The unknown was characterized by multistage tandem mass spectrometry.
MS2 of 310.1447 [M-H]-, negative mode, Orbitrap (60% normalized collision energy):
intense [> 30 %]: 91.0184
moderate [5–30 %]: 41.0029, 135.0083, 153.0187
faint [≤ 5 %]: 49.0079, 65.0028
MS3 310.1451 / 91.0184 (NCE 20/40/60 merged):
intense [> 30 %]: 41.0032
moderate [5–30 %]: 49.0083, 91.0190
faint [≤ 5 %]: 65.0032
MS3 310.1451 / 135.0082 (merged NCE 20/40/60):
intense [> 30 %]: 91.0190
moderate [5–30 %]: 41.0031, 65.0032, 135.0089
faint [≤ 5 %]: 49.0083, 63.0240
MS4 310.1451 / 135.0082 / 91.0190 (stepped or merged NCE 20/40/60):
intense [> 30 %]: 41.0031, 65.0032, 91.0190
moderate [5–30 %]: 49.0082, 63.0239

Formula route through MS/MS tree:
C19H20NO3-, minus C13H17NO2 gives C6H3O-
C19H20NO3-, minus C12H17N gives C7H3O3-, minus CO2 gives C6H3O-
What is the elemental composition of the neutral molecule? C19H21NO3. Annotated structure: O=C(c1ccc(O)cc1O)N1CCCCC1Cc1ccccc1.
